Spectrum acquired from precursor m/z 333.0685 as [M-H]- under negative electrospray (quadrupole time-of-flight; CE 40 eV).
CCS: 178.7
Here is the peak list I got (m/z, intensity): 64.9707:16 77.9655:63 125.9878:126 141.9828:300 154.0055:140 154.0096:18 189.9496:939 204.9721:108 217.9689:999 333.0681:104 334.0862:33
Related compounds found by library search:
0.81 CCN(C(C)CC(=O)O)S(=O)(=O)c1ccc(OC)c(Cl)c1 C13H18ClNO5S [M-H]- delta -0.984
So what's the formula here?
C13H19ClN2O4S
Fragment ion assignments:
217.9689 C7H5ClNO3S-, 189.9496 C6H3ClO3S-, 77.9655 NO2S-
Give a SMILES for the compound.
c1cc(Cl)c(OC)cc1S(=O)(=O)NCCN1CCOCC1
